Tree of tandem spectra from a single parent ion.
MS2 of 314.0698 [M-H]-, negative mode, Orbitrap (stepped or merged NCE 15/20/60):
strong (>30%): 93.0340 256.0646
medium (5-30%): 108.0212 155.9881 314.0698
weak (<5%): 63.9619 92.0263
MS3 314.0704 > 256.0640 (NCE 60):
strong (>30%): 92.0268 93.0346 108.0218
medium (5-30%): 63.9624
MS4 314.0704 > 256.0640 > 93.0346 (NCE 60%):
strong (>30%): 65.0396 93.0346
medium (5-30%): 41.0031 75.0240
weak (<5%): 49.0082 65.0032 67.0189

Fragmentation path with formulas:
C13H16NO6S- -(C2H2O2)-> C11H14NO4S- -(C5H9NO3S)-> C6H5O-
Empirical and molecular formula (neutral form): C13H17NO6S. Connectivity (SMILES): CC1(NS(=O)(=O)c2ccc(OCC(=O)O)cc2)CCOC1.
